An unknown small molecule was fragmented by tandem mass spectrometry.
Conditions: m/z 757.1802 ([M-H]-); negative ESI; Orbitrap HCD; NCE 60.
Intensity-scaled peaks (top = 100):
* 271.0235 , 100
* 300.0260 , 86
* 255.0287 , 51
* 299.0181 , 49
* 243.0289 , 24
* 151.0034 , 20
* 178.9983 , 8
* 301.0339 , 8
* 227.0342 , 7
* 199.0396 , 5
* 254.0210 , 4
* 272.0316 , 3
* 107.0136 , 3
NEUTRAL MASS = 758.1906
PRECURSOR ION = C32H37O21-
DIAGNOSTIC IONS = 151.0034 = flavonoid A-ring RDA ion (1,3A-)
FORMULA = C32H38O21
RDBE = 14
SMILES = O=c1c(OC2OC(CO)C(O)C(OC3OC(CO)C(O)C(O)C3OC3OCC(O)C(O)C3O)C2O)c(-c2ccc(O)c(O)c2)oc2cc(O)cc(O)c12
